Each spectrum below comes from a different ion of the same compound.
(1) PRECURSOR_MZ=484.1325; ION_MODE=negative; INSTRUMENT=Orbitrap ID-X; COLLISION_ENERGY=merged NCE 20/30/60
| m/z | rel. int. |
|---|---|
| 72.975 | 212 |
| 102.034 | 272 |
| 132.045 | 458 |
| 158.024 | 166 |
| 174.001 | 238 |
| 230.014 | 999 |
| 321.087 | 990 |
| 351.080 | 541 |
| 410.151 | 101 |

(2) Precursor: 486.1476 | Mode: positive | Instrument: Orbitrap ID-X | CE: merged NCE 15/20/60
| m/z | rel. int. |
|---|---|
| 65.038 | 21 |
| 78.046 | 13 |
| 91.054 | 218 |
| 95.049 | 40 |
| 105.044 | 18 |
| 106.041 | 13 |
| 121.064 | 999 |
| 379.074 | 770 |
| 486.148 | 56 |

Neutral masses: 485.1398 from 484.1325 as [M-H]-; 485.1403 from 486.1476 as [M+H]+.
formula: C27H23N3O4S
fragments: from the [M-H]- precursor, 351.080 C19H15N2O3S-, 230.014 C11H6N2O2S-, 132.045 C8H6NO-, 72.975 C2HOS-
smiles: COc1cccc(Cn2c(SCC(=O)NCc3ccccc3)nc3c(oc4ccccc43)c2=O)c1
